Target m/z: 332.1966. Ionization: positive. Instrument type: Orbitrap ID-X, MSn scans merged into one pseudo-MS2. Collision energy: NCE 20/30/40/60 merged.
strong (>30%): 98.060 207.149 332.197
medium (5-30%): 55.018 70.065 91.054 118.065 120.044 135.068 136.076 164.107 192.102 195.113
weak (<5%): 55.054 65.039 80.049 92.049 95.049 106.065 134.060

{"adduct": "[M+H]+", "formula": "C18H25N3O3", "smiles": "CCOc1ccccc1N1CCN(C(=O)C2CCCC(=O)N2)CC1"}
